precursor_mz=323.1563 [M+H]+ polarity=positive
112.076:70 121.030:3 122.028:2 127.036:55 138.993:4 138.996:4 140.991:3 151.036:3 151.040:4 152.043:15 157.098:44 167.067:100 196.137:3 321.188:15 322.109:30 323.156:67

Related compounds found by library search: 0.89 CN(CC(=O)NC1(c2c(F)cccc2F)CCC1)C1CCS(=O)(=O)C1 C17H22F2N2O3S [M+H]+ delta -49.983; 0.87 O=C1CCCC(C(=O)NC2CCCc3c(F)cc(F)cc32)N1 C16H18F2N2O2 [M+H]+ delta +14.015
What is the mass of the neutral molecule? 322.1493
So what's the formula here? C17H20F2N2O2
Assigned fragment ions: 167.067 C10H9F2+; 127.036 C7H5F2+; 112.076 C6H10NO+
Structure, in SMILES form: c12cc(F)cc(F)c1CCCC2NC(=O)C1CCCC(=O)N1C
Instrument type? Bruker timsTOF Pro 2
Collision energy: 20/40/60 eV combined
Collision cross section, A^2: 178.7
